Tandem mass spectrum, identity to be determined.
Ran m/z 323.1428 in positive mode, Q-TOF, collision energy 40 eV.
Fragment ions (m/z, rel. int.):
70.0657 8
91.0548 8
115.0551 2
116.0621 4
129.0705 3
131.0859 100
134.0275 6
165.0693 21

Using [M+H]+, the arithmetic 323.1428 - 1.0073 gives 322.1355 Da for M.
Mass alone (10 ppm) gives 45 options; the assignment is C16H22N2O3S, error +1.3 ppm, RDBE 7.
So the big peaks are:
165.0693 C5H13N2O2S+, loss of C11H10O
134.0275 C4H8NO2S+, loss of C12H15NO
131.0859 C10H11+, loss of C6H12N2O3S
129.0705 C10H9+, loss of C6H14N2O3S
116.0621 C9H8+, loss of C7H15N2O3S
91.0548 C7H7+, loss of C9H16N2O3S; benzyl/tropylium
70.0657 C4H8N+, loss of C12H15NO3S; pyrrolinium (proline/pyrrolidine immonium)
Fragment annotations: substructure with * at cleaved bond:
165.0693 *N1CCC(S(=O)(=O)NC)C1
131.0859 *Cc1ccc2c(c1)CCC2
129.0705 *Cc1ccc2c(c1)CCC2
116.0621 *c1ccc2c(c1)CCC2
Formula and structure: C16H22N2O3S; CNS(=O)(=O)C1CCN(C(=O)Cc2ccc3c(c2)CCC3)C1
